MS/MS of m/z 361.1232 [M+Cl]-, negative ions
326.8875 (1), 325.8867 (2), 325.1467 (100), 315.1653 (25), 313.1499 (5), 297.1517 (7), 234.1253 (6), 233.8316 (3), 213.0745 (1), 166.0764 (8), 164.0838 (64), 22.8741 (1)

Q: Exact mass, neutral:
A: 326.1543
Q: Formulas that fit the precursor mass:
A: C18H19FN4O (-1.5 ppm), C15H28F2OS2 (-3.6 ppm), C12H21F3N4O3 (-8.5 ppm); 39 CHNOPSFCl formulas within 10 ppm
Q: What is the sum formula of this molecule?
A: C18H19FN4O
Q: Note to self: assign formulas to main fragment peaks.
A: 325.1467 C18H18FN4O-, 297.1517 C17H18FN4-, 164.0838 C8H10N3O-
Q: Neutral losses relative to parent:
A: ClH (hydrogen chloride) to 325.1467
Q: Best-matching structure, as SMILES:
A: O=C(NCCc1c[nH]c2ccc(F)cc12)C1CCc2cn[nH]c2C1
Q: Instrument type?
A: Bruker timsTOF Pro 2
Q: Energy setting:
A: 40 eV
Q: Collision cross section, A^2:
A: 251.7
